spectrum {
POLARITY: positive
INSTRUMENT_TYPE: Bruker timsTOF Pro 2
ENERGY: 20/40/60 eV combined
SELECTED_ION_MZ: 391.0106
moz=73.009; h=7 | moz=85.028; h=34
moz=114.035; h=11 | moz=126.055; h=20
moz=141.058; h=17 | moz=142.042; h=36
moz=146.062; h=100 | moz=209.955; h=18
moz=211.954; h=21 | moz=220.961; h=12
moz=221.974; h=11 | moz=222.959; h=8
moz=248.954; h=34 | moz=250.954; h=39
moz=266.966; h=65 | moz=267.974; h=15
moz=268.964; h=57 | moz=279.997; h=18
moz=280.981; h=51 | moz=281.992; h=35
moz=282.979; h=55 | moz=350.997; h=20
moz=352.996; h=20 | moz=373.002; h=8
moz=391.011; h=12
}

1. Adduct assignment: [M+H]+
2. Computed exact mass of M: 390.0027
3. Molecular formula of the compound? C14H13BrF2N2O4
4. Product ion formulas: 281.992 C12H10BrFNO+, 280.981 C12H10BrO3+, 85.028 C4H5O2+
5. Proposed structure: N1C(=O)NC(C)=C(C(=O)OC)C1c1cc(Br)ccc1OC(F)F
